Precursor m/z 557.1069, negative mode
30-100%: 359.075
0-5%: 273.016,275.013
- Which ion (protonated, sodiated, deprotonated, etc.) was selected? [M+Cl]-
- What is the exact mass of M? 522.1373
- Which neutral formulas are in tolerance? C22H19F5N8S (+0.3 ppm), C24H26O13 (+0.3 ppm), C27H27N2O5PS (-0.6 ppm), C22H27F4N2O4PS (+1.9 ppm), C23H30ClF3N2O2S2 (-2.7 ppm); 289 CHNOPSFCl formulas within 5 ppm
- what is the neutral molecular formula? C24H26O13
- How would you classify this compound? Phenylpropanoids and polyketides > Isoflavonoids > Isoflavonoid O-glycosides
- Which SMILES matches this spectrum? COc1cc(OC)c(-c2coc3cc(OC4OC(CO)C(O)C(O)C4O)c(OC)c(O)c3c2=O)cc1O
- Instrument: Orbitrap ID-X
- Energy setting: NCE 20%
